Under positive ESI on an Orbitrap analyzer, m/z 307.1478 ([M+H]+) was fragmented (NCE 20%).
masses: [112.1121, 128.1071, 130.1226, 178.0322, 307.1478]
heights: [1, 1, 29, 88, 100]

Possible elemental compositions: C16H22N2O2S (+1.1 ppm), C24H18 (-1.1 ppm), C14H24FO4P (+2.9 ppm), C11H17F3N6O (-3.5 ppm), C13H20F6O (-4.3 ppm); 16 CHNOPSFCl formulas within 5 ppm. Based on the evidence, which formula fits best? C16H22N2O2S. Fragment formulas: 178.0322 C9H8NOS+, 130.1226 C7H16NO+. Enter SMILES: c1(CN2CCCC(CCO)C2)nc(-c2cccs2)oc1C.
